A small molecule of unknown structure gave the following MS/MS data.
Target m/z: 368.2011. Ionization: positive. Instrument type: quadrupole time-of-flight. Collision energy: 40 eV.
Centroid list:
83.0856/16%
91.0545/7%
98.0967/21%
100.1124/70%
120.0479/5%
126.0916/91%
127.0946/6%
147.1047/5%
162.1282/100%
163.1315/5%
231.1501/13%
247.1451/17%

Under [M+H]+, neutral M equals 368.2011 - 1.0073 = 367.1938 Da.
Taking C18H29N3O3S from the 44 candidates at 10 ppm (+2.3 ppm error, RDBE 6).
Candidate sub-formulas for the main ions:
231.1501 C14H19N2O+, loss of C4H11NO2S
126.0916 C7H12NO+, loss of C11H18N2O2S
120.0479 C4H10NOS+, loss of C14H20N2O2
100.1124 C6H14N+, loss of C12H16N2O3S
98.0967 C6H12N+, loss of C12H18N2O3S
91.0545 C7H7+, loss of C11H23N3O3S; benzyl/tropylium
83.0856 C6H11+, loss of C12H19N3O3S
Substructure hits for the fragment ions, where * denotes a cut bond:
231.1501 *c1ccc(CNC(=O)N2CCCCCC2)cc1
126.0916 *C(=O)N1CCCCCC1
100.1124 *N1CCCCCC1
98.0967 *N1CCCCCC1
Solution: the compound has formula C18H29N3O3S and SMILES CCN(CC)S(=O)(=O)c1ccc(CNC(=O)N2CCCCCC2)cc1.
